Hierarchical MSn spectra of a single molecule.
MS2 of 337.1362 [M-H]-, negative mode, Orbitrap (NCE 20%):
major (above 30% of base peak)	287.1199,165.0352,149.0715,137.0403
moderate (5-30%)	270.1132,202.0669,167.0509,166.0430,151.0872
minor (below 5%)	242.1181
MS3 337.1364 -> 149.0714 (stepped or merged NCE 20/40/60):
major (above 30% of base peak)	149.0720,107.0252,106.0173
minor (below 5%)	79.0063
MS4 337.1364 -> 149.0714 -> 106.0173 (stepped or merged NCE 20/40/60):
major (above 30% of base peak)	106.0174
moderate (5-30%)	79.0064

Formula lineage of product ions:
C17H19F2N2O3- -(C9H10F2O2)-> C8H9N2O- -(C3H7)-> C5H2N2O-
State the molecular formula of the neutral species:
C17H20F2N2O3
Give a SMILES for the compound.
CC(C)N1C(=O)CCC1C(=O)NC1(c2c(F)cccc2F)COC1
